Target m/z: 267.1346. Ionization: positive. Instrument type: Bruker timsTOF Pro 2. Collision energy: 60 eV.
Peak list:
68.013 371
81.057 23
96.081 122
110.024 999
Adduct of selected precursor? [M+H]+
What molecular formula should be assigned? C13H18N2O4
What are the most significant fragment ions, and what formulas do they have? 110.024 C5H4NO2+, 96.081 C6H10N+, 68.013 C3H2NO+
List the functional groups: carboxylic acid, amide, piperidine
Annotation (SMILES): Cc1ocnc1C(=O)N1CCCC(CCC(=O)O)C1
